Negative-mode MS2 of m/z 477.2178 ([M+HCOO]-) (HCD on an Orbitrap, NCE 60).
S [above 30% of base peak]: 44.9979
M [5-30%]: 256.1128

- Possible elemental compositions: C21H40Cl2F2S (0.0 ppm), C22H32N4O3S (+0.2 ppm), C19H36ClF3N2OS (+1.6 ppm), C24H33ClN2O3 (+3.8 ppm); 61 CHNOPSFCl formulas within 5 ppm
- What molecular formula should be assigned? C22H32N4O3S
- What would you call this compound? 4-({3,5-DIMETHYL-4-[(4-METHYLPIPERIDIN-1-YL)SULFONYL]-1H-PYRAZOL-1-YL}METHYL)-N-(PROPAN-2-YL)BENZAMIDE
- Proposed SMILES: Cc1nn(Cc2ccc(C(=O)NC(C)C)cc2)c(C)c1S(=O)(=O)N1CCC(C)CC1
